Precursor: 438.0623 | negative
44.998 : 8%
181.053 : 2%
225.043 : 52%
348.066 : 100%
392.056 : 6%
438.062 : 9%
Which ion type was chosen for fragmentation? [M+HCOO]-. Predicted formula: C18H17Cl2N3O3. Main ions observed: 348.066 C17H16Cl2N3O-, 225.043 C10H10ClN2O2-, 44.998 CHO2-. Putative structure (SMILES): O=C(NCc1ccc(Cl)cc1)NCC1CN(c2ccc(Cl)cc2)C(=O)O1. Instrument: Orbitrap ID-X. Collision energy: 15% (normalized).
